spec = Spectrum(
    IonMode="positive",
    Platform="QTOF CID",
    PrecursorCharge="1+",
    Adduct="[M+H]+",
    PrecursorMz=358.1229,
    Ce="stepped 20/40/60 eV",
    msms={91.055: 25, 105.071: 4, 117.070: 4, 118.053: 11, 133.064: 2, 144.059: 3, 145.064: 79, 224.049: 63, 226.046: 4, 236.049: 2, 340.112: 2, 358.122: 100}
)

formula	C18H19N3O3S
smiles	c1cccc(CC(CO)Nc2ncnc3ccc(S(C)(=O)=O)cc23)c1
